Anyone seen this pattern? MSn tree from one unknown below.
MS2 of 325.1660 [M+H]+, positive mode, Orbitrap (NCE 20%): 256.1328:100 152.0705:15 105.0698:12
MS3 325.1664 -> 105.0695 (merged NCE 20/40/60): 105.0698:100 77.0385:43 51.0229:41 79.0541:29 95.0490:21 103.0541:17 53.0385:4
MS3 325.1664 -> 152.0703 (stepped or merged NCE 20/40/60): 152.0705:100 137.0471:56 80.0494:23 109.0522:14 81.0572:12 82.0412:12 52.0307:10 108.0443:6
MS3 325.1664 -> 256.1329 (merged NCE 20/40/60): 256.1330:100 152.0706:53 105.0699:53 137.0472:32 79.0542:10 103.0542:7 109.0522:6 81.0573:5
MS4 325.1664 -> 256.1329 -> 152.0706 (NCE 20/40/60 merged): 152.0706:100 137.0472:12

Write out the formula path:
C18H21N4O2+ -(C10H12N4O2)-> C8H9+
C18H21N4O2+ -(C10H11N3)-> C8H10NO2+
C18H21N4O2+ -(C2H3N3)-> C16H18NO2+ -(C8H8)-> C8H10NO2+
Neutral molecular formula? C18H20N4O2. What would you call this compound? N-[3-methoxy-4-(2-phenylethoxy)benzyl]-4H-1,2,4-triazol-4-amine. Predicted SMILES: COc1cc(CNn2cnnc2)ccc1OCCc1ccccc1.
